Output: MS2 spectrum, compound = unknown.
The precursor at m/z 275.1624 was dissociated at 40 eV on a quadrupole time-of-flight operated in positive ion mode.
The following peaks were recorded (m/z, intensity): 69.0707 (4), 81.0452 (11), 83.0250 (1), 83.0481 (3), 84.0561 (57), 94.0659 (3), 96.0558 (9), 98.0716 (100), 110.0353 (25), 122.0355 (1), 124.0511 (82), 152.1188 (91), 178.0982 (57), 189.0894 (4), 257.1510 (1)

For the [M+H]+ case the neutral comes to 275.1624 - 1.0073 = 274.1551 Da.
14 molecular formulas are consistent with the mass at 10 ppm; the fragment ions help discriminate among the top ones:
C10H19FN6O2 -0.8 ppm, 100%
C13H18N6O +3.3 ppm, 100%
C17H22O3 -6.5 ppm, 97%
Result: C13H18N6O (+3.3 ppm, RDBE 8). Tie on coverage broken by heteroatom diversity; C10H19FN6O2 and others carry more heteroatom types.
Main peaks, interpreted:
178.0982 C9H12N3O+, loss of C4H7N3
152.1188 C8H14N3+, loss of C5H5N3O
124.0511 C5H6N3O+, loss of C8H13N3
110.0353 C4H4N3O+, loss of C9H15N3
98.0716 C4H8N3+, loss of C9H11N3O
96.0558 C4H6N3+, loss of C9H13N3O
84.0561 C3H6N3+, loss of C10H13N3O
81.0452 C4H5N2+, loss of C9H14N4O
69.0707 C5H9+, loss of C8H10N6O
Portions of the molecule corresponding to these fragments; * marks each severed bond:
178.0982 *C(=O)Nc1cc(C2CCCC2)[nH]n1
152.1188 *Nc1cc(C2CCCC2)[nH]n1
124.0511 *C(=O)Nc1ccn(C)n1
98.0716 *Nc1ccn(C)n1
These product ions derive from Cn1ccc(NC(=O)Nc2cc(C3CCCC3)[nH]n2)n1, molecular formula C13H18N6O.
